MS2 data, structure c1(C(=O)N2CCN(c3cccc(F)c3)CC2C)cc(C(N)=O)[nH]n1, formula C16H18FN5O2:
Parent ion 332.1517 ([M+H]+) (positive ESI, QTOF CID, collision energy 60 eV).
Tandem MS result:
mz,intensity
65.0021,21
77.0391,5
78.0347,5
80.0130,6
80.0497,31
92.9980,41
95.0301,5
108.0456,100
111.0492,4
121.0038,97
122.0413,9
124.0566,13
136.0562,30
137.0642,9
138.0306,5
138.0720,13
146.0525,5
152.0879,15
158.0415,18
164.0464,21
